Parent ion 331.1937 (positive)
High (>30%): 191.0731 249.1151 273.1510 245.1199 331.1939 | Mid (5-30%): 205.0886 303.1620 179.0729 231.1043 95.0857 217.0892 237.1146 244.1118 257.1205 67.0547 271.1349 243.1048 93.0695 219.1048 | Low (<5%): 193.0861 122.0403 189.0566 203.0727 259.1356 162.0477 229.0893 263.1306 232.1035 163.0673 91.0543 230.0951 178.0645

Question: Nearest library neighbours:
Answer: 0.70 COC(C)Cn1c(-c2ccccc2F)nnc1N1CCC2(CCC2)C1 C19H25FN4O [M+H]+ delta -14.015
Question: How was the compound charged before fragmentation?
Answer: [M+H]+
Question: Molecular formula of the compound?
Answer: C18H23FN4O
Question: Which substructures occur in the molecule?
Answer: methoxy; benzene ring; piperidine; aryl fluoride
Question: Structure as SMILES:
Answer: COCCn1c(-c2ccccc2F)nnc1N1CCCC2(CC2)C1
Question: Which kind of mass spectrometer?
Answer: Bruker timsTOF Pro 2
Question: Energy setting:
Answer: 40 eV
Question: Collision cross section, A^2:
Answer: 174.6
